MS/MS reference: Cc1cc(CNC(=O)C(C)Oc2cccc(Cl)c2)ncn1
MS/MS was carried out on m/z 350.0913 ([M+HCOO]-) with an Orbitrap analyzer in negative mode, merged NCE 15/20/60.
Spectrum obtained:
# large
44.9977	126.9949	232.0639	304.0855
# small
93.0452	196.0868
